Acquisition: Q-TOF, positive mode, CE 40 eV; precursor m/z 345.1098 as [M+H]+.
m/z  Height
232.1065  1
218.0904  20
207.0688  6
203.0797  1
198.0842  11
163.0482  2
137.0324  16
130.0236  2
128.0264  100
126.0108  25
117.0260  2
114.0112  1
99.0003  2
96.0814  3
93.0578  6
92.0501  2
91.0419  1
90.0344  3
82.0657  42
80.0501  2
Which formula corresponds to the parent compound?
C15H16ClF3N4
Common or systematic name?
3-chloro-5-({4-[5-(trifluoromethyl)-1H-imidazol-2-yl]piperidin-1-yl}methyl)pyridine
Tentative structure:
FC(F)(F)c1cnc(C2CCN(Cc3cncc(Cl)c3)CC2)[nH]1
